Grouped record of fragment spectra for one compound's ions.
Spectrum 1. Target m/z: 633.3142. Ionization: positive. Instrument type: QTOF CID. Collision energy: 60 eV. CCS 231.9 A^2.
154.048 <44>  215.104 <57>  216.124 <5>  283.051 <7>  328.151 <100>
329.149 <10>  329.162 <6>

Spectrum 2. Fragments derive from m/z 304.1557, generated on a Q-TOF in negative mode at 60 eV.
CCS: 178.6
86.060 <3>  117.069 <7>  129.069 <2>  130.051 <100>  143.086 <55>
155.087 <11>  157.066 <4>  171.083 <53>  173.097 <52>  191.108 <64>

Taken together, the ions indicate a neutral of 305.1625 from 633.3142 as [2M+Na]+; 305.1630 from 304.1557 as [M-H]-.
formula	C17H23NO4
fragments	from the [M-H]- precursor, 173.097 C12H13O-; 171.083 C12H11O-; 155.087 C12H11-; 143.086 C11H11-; 130.051 C5H8NO3-
smiles	Cc1ccc(CCCCC(=O)N2CCOCC2C(=O)O)cc1
name	4-[5-(4-methylphenyl)pentanoyl]morpholine-3-carboxylic acid
